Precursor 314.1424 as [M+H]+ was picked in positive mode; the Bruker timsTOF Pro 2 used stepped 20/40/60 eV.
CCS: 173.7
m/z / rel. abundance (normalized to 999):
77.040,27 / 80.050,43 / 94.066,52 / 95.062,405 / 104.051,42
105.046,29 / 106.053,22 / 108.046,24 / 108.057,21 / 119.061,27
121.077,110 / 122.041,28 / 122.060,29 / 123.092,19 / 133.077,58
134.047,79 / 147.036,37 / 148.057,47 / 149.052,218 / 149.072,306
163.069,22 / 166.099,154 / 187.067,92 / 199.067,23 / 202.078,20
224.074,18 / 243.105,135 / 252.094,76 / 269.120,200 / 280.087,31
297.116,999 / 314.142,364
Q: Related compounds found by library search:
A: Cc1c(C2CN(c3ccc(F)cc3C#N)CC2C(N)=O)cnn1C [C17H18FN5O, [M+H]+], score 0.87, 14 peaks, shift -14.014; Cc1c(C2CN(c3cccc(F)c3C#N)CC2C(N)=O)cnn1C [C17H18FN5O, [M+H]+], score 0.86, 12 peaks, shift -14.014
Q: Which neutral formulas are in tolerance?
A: C14H21FN3O2P (-1.3 ppm), C16H19N5S (-3.2 ppm), C16H16FN5O (+3.9 ppm), C13H20FN5OS (-6.8 ppm), C11H16F5N5 (+8.1 ppm); 33 CHNOPSFCl formulas within 10 ppm
Q: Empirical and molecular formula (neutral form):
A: C16H16FN5O
Q: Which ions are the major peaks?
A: 297.116 C16H14FN4O+; 149.072 C8H9N2O+; 149.052 C8H6FN2+
Q: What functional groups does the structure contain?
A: amide, aniline nitrogen, nitrile, benzene ring, pyrrolidine, pyrazole, aryl fluoride
Q: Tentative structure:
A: c1ccc(F)c(C#N)c1N1CC(C(N)=O)C(c2cnn(C)c2)C1
